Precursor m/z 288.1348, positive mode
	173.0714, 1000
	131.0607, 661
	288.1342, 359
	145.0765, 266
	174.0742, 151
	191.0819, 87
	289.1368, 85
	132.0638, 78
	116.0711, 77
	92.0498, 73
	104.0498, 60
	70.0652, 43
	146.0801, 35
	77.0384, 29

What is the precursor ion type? [M+H]+. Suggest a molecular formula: C15H17N3O3. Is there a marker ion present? 77.0384 = phenyl; 70.0652 = pyrrolinium (proline/pyrrolidine immonium). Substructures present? carboxylic acid, amide, benzene ring, pyrrolidine, imidazole. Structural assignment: O=C(O)C1CCCN1C(=O)CCc1nc2ccccc2[nH]1. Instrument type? Bruker timsTOF Pro 2. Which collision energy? stepped 20/40/60 eV. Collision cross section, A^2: 165.3.
